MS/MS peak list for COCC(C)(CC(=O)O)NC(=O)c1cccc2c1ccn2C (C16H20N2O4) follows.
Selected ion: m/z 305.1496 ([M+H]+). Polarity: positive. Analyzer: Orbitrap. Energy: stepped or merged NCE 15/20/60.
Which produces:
30-100%: [148.0753, 158.0599]
5-30%: [103.0538, 130.0648, 305.1484]
0-5%: [176.0707]
